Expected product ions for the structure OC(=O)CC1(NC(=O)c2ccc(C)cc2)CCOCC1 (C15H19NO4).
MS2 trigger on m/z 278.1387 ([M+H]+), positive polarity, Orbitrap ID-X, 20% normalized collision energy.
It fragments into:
MZ & Int. & Ion \\
100.0754 & 6 & C5H10NO+ \\
119.0489 & 100 & C8H7O+ \\
125.0594 & 5 & C7H9O2+ \\
136.0755 & 35 & C8H10NO+ \\
142.0860 & 5 & C7H12NO2+ \\
260.1282 & 7 & C15H18NO3+ \\
278.1390 & 5 & C15H20NO4+ \\
